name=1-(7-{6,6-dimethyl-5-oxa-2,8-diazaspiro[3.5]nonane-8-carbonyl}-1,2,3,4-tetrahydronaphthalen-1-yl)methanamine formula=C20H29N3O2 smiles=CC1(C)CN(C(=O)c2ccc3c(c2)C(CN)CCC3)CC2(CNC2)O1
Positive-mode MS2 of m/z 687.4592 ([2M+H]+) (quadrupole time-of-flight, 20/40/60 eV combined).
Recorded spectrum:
mz_values = [188.1081,315.2072,344.2340]
intensity_values = [26,3,100]
